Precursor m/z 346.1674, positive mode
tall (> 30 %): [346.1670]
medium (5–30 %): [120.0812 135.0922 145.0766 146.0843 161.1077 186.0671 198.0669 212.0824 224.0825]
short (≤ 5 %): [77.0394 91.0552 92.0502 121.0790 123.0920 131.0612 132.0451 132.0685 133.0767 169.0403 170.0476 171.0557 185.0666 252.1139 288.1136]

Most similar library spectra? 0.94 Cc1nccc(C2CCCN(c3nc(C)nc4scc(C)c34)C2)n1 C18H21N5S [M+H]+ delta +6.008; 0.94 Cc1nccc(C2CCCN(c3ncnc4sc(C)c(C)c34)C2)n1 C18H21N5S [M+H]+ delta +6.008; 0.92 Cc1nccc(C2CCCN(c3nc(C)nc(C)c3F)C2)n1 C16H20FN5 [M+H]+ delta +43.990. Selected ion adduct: [M+H]+. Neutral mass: 345.1590. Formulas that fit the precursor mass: C12H23F4N5S (-2.6 ppm), C20H19N5O (+3.4 ppm), C15H25FN3O3P (-4.7 ppm), C17H29ClNO2P (-6.7 ppm), C11H27N3O7S (+9.1 ppm); 46 CHNOPSFCl formulas within 10 ppm. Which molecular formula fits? C20H19N5O. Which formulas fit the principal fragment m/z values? 161.1077 C10H13N2+; 146.0843 C9H10N2+; 135.0922 C8H11N2+. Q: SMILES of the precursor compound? Cc1nccc(C2CCCN(c3ncnc4c3oc3ccccc34)C2)n1. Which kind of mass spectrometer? Bruker timsTOF Pro 2. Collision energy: 20/40/60 eV combined. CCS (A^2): 179.3.
